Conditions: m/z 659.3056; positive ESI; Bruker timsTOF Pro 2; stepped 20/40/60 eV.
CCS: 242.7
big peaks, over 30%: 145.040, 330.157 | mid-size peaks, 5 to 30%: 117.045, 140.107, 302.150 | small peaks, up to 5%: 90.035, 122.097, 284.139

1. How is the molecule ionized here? [2M+H]+
2. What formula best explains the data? C16H19N5O3
3. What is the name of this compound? 3-{1-[3-(1H-1,2,3,4-tetrazol-1-yl)benzoyl]piperidin-2-yl}propanoic acid
4. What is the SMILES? N1(C(=O)c2cccc(-n3cnnn3)c2)CCCCC1CCC(=O)O
